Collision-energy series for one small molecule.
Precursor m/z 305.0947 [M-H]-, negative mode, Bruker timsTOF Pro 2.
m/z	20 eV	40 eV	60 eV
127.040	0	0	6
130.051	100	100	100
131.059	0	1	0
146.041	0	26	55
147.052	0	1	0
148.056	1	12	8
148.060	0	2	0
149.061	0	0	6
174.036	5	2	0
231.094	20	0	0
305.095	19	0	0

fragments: 231.094 C13H12FN2O-, 148.056 C9H7FN-, 146.041 C9H5FN-, 130.051 C5H8NO3-
formula: C15H15FN2O4
smiles: O=C(Cc1c[nH]c2cc(F)ccc12)NC1(C(=O)O)CCOC1
